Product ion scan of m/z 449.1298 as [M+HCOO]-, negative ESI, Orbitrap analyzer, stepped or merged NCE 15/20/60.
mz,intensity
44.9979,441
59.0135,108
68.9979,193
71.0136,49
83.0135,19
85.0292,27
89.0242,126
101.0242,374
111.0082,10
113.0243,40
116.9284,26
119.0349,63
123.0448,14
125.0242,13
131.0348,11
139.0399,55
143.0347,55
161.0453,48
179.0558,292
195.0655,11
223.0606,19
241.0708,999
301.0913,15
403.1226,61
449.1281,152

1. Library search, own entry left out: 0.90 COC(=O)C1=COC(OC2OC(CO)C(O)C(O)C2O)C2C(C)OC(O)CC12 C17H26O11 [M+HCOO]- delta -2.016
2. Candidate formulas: C17H24O11 (-0.7 ppm), C12H25ClN4O9 (+1.5 ppm), C13H24Cl2F2N6O2 (+2.5 ppm); 82 CHNOPSFCl formulas within 5 ppm
3. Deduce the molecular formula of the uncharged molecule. C17H24O11
4. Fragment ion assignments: 241.0708 C11H13O6-, 179.0558 C6H11O6-, 119.0349 C4H7O4-, 101.0242 C4H5O3-, 89.0242 C3H5O3-, 68.9979 C3HO2-, 59.0135 C2H3O2-, 44.9979 CHO2-
5. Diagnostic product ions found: 59.0135 = acetate or sugar cross-ring ion
6. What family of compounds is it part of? Terpene glycosides
7. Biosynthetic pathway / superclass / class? Terpenoids; Monoterpenoids; Iridoids monoterpenoids
8. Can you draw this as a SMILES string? COC(=O)C1=COC(OC2OC(CO)C(O)C(O)C2O)C2C(CO)=CCC12O
9. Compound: Theviridoside
